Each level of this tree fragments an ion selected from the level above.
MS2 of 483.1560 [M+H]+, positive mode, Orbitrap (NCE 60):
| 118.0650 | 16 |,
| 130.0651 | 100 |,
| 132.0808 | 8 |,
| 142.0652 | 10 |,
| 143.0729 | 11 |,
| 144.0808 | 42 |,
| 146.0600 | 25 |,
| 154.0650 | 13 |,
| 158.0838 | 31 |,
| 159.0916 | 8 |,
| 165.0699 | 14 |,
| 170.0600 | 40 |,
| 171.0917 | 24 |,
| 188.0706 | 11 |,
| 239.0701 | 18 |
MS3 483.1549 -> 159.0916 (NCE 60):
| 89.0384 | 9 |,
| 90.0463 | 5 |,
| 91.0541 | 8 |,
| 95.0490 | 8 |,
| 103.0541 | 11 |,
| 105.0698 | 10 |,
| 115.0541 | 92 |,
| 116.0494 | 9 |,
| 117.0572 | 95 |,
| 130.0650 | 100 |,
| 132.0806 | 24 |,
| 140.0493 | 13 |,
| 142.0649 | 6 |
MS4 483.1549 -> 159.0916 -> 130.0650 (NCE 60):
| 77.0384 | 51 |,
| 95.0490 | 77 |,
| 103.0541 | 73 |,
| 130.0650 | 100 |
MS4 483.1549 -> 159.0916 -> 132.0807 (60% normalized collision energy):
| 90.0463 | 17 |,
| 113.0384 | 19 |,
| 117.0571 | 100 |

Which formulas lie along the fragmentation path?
C28H23N2O6+ -(C18H12O6)-> C10H11N2+ -(CH3N)-> C9H8N+
C28H23N2O6+ -(C18H12O6)-> C10H11N2+ -(CHN)-> C9H10N+
formula: C28H22N2O6
class: Phenylpropanoids and polyketides > Neoflavonoids > Neoflavones
smiles: c1(-c2ccccc2)cc(=O)oc2cc(OCC(=O)NC(Cc3c[nH]c4ccccc34)C(=O)O)ccc12
